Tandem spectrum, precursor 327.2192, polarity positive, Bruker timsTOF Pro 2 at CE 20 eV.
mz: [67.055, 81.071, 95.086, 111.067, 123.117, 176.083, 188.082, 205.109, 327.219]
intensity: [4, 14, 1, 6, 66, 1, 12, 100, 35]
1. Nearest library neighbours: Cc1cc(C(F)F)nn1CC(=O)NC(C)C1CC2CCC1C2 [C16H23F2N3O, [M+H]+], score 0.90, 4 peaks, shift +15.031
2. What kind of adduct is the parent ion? [M+H]+
3. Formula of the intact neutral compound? C19H26N4O
4. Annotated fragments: 205.109 C10H13N4O+, 123.117 C9H15+, 81.071 C6H9+
5. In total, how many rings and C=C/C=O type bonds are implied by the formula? 9
6. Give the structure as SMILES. CC1(C)C2CCCC2C1NCc1nc(COc2ccccc2)n[nH]1
